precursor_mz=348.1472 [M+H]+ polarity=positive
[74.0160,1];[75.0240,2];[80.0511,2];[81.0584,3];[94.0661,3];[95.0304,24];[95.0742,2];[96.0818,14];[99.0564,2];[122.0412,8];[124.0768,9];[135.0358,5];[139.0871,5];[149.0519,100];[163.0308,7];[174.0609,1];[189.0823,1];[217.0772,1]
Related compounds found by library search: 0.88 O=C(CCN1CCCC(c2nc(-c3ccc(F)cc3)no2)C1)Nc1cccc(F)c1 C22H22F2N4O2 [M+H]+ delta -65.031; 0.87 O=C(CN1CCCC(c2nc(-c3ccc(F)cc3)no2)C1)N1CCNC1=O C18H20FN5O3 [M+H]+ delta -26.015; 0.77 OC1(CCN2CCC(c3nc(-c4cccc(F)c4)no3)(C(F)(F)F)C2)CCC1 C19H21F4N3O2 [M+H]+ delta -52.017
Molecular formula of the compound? C16H18FN5O3
Compound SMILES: NC(=O)NC(=O)CN1CCCC(c2nc(-c3ccc(F)cc3)no2)C1
Q: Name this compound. (2-{3-[3-(4-fluorophenyl)-1,2,4-oxadiazol-5-yl]piperidin-1-yl}acetyl)urea
Instrument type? Bruker timsTOF Pro 2
Which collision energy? 60 eV
Collision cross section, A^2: 189.1
